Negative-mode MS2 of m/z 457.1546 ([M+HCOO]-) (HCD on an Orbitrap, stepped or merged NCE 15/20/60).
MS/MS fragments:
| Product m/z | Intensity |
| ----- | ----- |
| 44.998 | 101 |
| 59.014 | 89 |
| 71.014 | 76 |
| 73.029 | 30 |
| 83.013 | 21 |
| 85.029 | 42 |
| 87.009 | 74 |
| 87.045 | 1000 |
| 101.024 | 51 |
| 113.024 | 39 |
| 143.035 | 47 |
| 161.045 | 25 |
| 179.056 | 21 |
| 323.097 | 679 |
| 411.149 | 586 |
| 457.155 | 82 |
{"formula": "C16H28O12", "groups": "ester; alcohol; glycoside", "smiles": "CC(C)C(=O)OC1C(O)C(CO)OC(OC2OC(CO)C(O)C(O)C2O)C1O", "name": "alpha-D-Glucopyranoside, alpha-D-glucopyranosyl, 3-(2-methylpropanoate)"}
